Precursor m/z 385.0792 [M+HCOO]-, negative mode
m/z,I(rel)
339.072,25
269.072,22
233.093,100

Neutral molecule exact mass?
340.0802
Candidate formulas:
C15H20Cl2F2O2 (+0.5 ppm), C9H18F2O11 (-2.1 ppm), C13H16ClF3N2O3 (+2.5 ppm), C11H18F2N4O2S2 (-8.6 ppm); 101 CHNOPSFCl formulas within 10 ppm
Anyone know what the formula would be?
C13H16ClF3N2O3
Which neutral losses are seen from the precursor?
CH2O2 (formic acid from the adduct) to 339.072
Annotation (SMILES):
Cc1noc(Cl)c1CCC(=O)N1CCCC(O)(C(F)(F)F)C1
Name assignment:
3-(5-chloro-3-methyl-1,2-oxazol-4-yl)-1-[3-hydroxy-3-(trifluoromethyl)piperidin-1-yl]propan-1-one
Instrument:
Bruker timsTOF Pro 2
Which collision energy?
20 eV
CCS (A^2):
177.6
